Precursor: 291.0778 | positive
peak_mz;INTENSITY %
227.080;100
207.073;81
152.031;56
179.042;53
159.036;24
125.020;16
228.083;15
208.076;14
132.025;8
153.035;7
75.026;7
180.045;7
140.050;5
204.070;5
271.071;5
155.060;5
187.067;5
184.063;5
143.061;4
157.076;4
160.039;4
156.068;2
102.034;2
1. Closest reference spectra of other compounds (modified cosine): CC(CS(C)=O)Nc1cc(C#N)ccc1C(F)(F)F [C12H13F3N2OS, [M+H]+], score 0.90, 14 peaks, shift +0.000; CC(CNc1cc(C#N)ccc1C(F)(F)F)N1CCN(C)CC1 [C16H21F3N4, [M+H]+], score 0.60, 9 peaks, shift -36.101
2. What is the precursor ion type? [M+H]+
3. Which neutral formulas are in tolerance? C12H13F3N2OS (+1.6 ppm), C9H21Cl2N2O2P (-4.3 ppm), C10H20Cl2O5 (+6.0 ppm), C7H20ClN4O2PS (-9.6 ppm); 55 CHNOPSFCl formulas within 10 ppm
4. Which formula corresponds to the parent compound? C12H13F3N2OS
5. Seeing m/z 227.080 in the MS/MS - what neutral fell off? CH4OS
6. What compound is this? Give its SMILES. CC(CNc1cc(C#N)ccc1C(F)(F)F)S(C)=O
7. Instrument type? Bruker timsTOF Pro 2
8. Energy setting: 20/40/60 eV combined
9. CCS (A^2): 160.1
